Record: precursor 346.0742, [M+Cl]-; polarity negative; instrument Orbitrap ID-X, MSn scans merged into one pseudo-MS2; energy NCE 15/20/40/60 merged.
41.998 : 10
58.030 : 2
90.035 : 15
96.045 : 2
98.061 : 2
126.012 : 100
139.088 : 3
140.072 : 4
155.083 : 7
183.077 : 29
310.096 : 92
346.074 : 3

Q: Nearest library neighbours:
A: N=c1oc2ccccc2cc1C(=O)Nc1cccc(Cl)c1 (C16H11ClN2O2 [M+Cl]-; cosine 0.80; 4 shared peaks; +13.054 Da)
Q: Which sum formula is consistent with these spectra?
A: C14H18ClN3O3
Q: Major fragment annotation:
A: 310.096 C14H17ClN3O3-; 183.077 C8H11N2O3-; 155.083 C7H11N2O2-; 140.072 C7H10NO2-; 126.012 C6H5ClN-; 90.035 C6H4N-; 41.998 CNO-
Q: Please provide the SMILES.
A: C(=O)(CN1CCCC(O)(C(N)=O)C1)Nc1ccccc1Cl
